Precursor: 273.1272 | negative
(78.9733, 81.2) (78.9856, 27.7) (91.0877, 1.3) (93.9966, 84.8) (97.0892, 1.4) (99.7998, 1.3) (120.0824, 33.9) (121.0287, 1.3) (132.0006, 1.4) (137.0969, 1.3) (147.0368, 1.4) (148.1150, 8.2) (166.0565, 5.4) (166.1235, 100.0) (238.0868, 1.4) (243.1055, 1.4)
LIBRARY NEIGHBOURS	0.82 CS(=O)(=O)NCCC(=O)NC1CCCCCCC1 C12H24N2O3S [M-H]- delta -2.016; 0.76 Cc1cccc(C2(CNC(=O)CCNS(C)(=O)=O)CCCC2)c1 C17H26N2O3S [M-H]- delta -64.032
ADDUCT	[M-H]-
NEUTRAL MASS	274.1351
FORMULA	C12H22N2O3S
FRAGMENTS	166.1235 C10H16NO-; 120.0824 C8H10N-; 93.9966 CH4NO2S-; 78.9856 CH3O2S-; 78.9733 HNO2S-
GROUPS	amide, sulfonamide
SMILES	CS(=O)(=O)NCCC(=O)NCC1CC2CCC1C2
INSTRUMENT	Bruker timsTOF Pro 2
COLLISION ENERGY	60 eV
CCS	175.6
